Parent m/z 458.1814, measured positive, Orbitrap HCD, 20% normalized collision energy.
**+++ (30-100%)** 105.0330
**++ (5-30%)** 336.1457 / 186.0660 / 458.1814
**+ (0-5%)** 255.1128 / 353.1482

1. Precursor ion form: [M+H]+
2. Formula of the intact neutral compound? C25H23N5O4
3. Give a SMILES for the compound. COc1cc(NC(=O)c2nn(-c3ccccc3)nc2C)c(OC)cc1NC(=O)c1ccccc1
